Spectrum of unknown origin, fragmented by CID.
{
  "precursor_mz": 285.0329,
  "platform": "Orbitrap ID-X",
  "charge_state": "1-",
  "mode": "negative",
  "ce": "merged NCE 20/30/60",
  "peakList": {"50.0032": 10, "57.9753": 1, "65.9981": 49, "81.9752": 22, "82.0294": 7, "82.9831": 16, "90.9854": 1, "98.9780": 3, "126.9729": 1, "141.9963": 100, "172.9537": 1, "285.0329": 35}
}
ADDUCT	[M-H]-
FORMULA	C14H10N2O3S
CLASS	Indolecarboxylic acids and derivatives
SMILES	COC(=O)c1csc(C(=O)c2c[nH]c3ccccc23)n1
